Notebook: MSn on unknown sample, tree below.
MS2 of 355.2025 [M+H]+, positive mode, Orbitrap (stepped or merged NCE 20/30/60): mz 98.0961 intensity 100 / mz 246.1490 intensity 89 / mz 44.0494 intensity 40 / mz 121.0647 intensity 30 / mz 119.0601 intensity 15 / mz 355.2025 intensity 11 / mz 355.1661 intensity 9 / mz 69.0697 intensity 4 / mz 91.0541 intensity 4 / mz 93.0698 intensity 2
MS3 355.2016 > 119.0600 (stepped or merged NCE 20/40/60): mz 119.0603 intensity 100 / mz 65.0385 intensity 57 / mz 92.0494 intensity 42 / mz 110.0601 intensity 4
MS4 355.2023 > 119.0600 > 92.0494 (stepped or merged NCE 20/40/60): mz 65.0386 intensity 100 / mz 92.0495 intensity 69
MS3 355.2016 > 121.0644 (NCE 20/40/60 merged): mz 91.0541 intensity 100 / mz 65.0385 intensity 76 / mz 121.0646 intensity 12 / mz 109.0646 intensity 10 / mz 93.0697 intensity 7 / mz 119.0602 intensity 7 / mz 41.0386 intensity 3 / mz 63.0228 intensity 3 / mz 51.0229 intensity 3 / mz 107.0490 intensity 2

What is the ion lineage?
C21H27N2O3+ -(C13H18N2O2)-> C8H9O+
Formula: C21H26N2O3
Smiles: COc1ccccc1CC(=O)N1CCCC(COc2cccc(C)n2)C1
